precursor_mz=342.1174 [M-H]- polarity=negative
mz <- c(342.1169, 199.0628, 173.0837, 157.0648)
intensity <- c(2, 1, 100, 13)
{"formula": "C17H15F2N5O", "smiles": "O=C(NCc1nc(-c2ccccc2)n[nH]1)NCc1cc(F)ccc1F", "instrument": "Bruker timsTOF Pro 2", "collision_energy": "20/40/60 eV combined", "ccs": "180.0"}
